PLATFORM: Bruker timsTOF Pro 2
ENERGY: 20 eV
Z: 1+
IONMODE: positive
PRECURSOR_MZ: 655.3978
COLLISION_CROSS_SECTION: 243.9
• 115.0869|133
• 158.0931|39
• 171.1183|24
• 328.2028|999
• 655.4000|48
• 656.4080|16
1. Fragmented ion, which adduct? [2M+H]+
2. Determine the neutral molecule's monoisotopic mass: 327.1947
3. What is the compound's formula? C19H25N3O2
4. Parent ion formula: C38H51N6O4+
5. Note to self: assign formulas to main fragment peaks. 328.2028 C19H26N3O2+, 158.0931 C6H12N3O2+, 115.0869 C5H11N2O+
6. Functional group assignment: lactam, urea, benzene ring
7. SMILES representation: O=C1CCN(C(=O)NCC2CC23CCCc2ccccc23)CCN1
